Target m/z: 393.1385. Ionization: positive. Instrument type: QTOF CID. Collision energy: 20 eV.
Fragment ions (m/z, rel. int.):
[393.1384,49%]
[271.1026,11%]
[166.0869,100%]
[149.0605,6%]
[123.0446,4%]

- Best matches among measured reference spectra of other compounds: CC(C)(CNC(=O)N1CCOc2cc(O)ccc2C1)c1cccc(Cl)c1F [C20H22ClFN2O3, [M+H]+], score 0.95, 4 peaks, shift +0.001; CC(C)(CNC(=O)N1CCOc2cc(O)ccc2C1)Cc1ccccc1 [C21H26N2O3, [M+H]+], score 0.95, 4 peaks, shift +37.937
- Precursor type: [M+H]+
- Formulas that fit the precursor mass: C20H22ClFN2O3 (+2.4 ppm), C18H18F6N2O (-2.8 ppm), C15H28ClF2O5P (-4.8 ppm), C15H28ClF3N2S2 (-5.7 ppm); 151 CHNOPSFCl formulas within 10 ppm
- What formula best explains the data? C20H22ClFN2O3
- Key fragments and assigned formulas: 271.1026 C13H17ClFN2O+; 123.0446 C7H7O2+
- Connectivity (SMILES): CC(C)(CNC(=O)N1CCOc2cc(O)ccc2C1)c1ccc(F)cc1Cl
